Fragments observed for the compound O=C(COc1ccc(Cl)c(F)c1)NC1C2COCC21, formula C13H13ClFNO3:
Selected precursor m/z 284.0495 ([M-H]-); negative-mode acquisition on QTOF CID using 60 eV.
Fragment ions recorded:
+++, >30%: 144.9857 [C6H3ClFO-],89.0036 [C6HO-] | ++, 5-30%: 109.0093 [C6H2FO-] | +, <5%: 143.9993
Collision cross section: 165.2
